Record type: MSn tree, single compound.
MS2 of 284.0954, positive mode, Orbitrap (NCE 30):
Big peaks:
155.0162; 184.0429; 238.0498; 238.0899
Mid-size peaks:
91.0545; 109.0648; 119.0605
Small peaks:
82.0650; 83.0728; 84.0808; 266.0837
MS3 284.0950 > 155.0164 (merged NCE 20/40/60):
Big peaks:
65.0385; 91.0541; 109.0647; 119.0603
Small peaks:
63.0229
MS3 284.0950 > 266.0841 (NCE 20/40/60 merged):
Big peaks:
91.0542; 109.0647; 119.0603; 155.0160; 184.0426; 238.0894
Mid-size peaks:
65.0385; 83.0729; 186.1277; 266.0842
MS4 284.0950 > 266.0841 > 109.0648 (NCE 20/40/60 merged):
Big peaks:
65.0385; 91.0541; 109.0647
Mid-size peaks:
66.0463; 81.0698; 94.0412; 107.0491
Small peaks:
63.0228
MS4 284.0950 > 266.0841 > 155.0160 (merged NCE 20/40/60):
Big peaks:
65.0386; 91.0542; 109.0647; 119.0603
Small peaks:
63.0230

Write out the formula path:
C13H18NO4S+ -(C6H11NO2)-> C7H7O2S+
C13H18NO4S+ -(H2O)-> C13H16NO3S+ -(C6H9NO)-> C7H7O2S+
ADDUCT: [M+H]+
FORMULA: C13H17NO4S
SMILES: Cc1ccc(S(=O)(=O)N2CCCC(C(=O)O)C2)cc1
